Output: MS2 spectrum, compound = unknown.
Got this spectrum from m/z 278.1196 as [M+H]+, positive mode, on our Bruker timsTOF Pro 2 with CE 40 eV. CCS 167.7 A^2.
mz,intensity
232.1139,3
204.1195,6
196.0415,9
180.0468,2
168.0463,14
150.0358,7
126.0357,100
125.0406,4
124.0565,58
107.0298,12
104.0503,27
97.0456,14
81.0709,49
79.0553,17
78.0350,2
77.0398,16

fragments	124.0565 C7H7FN+, 97.0456 C6H6F+, 81.0709 C6H9+
formula	C15H16FNO3
rdbe	8
groups	carboxylic acid, amide, benzene ring, aryl fluoride
smiles	O=C(O)Cc1ccc(NC(=O)C2CC=CCC2)cc1F
